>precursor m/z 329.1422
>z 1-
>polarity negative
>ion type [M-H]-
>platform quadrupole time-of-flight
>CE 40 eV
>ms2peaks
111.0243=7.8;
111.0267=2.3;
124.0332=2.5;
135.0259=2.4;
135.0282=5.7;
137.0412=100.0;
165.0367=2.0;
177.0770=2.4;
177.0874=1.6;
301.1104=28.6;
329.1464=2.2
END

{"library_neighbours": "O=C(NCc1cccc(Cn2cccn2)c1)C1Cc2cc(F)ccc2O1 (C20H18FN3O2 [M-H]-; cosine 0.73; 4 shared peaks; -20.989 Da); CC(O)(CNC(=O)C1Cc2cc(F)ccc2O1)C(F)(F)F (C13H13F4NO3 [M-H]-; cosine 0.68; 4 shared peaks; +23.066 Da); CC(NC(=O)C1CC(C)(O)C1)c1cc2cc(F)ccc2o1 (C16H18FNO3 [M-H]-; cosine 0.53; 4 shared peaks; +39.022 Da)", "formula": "C17H19FN4O2", "fragments": "301.1104 C15H14FN4O2-; 137.0412 C8H6FO-", "rdbe": "10", "smiles": "Cn1c(CNC(=O)C2Cc3cccc(F)c3O2)nnc1C1CCC1"}
